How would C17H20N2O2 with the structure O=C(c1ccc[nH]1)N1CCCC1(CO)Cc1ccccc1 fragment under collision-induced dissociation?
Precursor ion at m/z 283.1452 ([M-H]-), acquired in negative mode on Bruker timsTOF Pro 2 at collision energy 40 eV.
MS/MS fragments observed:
ProductMz, RelativeIntensity, Ion
66.0342, 13, C4H4N-
109.0414, 100, C5H5N2O-
110.0252, 10, 
110.0603, 4, C6H8NO-
111.0231, 4, 
117.0323, 4, 
121.0397, 3, C6H5N2O-
121.0552, 3, 
131.0520, 5, 
163.0846, 10, 
191.0821, 7, C10H11N2O2-
CCS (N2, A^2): 167.0
